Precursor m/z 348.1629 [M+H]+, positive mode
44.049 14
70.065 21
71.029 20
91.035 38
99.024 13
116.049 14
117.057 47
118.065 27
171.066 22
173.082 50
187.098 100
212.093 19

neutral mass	347.1558
formula	C17H19F2N5O
fragments	187.098 C10H11N4+, 173.082 C9H9N4+, 91.035 C4H5F2+
groups	amide, pyridine, piperazine, pyrazole
smiles	C=CCC(F)(F)C(=O)N1CCN(c2cc(-c3cccnc3)[nH]n2)CC1
instrument	Orbitrap ID-X
collision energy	NCE 60
